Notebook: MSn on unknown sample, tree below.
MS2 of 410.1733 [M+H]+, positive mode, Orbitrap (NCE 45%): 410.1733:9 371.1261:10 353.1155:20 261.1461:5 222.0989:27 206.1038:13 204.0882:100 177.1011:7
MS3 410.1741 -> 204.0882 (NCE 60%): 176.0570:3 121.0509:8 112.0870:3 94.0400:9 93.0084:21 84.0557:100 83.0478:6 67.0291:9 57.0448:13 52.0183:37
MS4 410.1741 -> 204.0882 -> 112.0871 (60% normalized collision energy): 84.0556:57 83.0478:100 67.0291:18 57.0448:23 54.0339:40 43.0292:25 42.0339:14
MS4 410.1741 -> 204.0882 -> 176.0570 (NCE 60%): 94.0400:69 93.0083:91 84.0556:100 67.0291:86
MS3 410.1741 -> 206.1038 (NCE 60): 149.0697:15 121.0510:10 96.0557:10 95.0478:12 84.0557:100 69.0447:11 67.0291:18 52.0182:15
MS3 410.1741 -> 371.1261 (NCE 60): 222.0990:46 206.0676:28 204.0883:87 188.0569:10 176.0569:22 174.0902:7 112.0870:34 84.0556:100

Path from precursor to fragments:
C20H21FN7O2+ -(FH6N)-> C20H15N6O2+
{"formula": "C20H20FN7O2", "smiles": "CCN1Cc2c(ccc(F)c2C#N)OC(C)CNC(=O)c2c(N)nn3ccc1nc23", "name": "elzovantinib"}
